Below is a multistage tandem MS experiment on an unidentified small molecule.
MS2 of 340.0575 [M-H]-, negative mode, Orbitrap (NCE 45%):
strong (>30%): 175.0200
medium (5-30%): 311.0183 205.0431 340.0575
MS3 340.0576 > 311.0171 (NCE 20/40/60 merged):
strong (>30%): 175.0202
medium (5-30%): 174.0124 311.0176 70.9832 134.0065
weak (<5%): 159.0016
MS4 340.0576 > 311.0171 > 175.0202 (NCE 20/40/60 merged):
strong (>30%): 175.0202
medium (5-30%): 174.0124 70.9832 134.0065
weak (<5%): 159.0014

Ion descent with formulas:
C17H14N3OS2- -(C2H5)-> C15H9N3OS2-
{"formula": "C17H15N3OS2", "smiles": "CCSc1ccc(C(=O)Nc2nc(-c3cccnc3)cs2)cc1", "name": "4-(ethylthio)-N-(4-(pyridin-3-yl)thiazol-2-yl)benzamide"}
